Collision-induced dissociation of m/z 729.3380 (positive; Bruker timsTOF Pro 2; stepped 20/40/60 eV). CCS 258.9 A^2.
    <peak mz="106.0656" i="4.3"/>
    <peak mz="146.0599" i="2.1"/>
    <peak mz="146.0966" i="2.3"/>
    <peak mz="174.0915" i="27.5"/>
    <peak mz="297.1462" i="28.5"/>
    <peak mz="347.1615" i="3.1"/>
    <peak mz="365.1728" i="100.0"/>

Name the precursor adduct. [2M+H]+. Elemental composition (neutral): C19H20N6O2. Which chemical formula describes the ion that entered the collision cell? C38H41N12O4+. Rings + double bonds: 13. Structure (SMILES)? O=C(Nc1cccc(CNC(=O)c2nc3nc(C)cc(C)n3n2)c1)C1CC1.
